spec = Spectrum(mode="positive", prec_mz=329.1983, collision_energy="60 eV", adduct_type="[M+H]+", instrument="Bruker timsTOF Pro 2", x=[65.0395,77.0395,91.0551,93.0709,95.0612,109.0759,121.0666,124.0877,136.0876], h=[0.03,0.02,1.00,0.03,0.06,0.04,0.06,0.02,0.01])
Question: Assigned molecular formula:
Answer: C18H24N4O2
Question: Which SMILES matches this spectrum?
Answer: C1(c2cnn(C)c2)CNCC1C(=O)N(C)Cc1ccccc1OC
